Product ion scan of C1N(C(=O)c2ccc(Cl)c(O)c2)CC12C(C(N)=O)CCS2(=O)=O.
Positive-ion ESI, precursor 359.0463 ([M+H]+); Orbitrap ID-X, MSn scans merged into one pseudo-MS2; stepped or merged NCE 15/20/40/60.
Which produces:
72.9838	220
80.0493	229
93.0572	124
94.0649	255
98.9994	328
108.0442	441
122.0599	179
123.0678	265
124.0756	122
145.0048	110
154.9893	525
155.0008	109
170.0272	478
172.0161	223
188.0377	999
359.0463	142
